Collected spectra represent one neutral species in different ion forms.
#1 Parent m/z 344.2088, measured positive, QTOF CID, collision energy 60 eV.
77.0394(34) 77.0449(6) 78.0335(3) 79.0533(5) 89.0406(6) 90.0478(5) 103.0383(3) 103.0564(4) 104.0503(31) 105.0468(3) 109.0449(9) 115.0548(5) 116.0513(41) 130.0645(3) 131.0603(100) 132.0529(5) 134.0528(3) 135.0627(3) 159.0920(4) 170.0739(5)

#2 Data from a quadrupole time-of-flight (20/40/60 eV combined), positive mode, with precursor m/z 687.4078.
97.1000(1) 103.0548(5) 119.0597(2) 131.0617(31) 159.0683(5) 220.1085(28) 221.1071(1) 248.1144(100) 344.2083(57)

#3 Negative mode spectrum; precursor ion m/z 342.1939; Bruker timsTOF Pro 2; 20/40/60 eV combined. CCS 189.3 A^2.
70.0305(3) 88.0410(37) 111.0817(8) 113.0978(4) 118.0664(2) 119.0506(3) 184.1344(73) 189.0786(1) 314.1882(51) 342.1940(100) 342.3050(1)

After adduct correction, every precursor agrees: 343.2015 from 344.2088 as [M+H]+; 343.2003 from 687.4078 as [2M+H]+; 343.2012 from 342.1939 as [M-H]-.
formula	C18H25N5O2
fragments	from the [M-H]- precursor, 184.1344 C10H18NO2-, 113.0978 C7H13O-, 111.0817 C7H11O-, 88.0410 C3H6NO2-
smiles	CC(OC1CCCCCC1)C(=O)NCc1ccc(-c2nnn[nH]2)cc1
name	2-(cycloheptyloxy)-N-{[4-(1H-1,2,3,4-tetrazol-5-yl)phenyl]methyl}propanamide
